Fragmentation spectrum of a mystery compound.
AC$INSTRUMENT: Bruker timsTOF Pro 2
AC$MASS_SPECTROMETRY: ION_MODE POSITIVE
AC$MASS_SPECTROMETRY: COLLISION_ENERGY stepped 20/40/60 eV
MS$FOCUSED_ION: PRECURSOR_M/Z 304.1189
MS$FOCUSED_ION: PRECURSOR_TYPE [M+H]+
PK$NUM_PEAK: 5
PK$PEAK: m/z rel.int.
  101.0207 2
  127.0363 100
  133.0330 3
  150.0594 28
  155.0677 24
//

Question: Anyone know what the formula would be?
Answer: C14H19F2NO2S
Question: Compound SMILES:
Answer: Fc1ccc(C(CC)NCC2CCCS2(=O)=O)c(F)c1
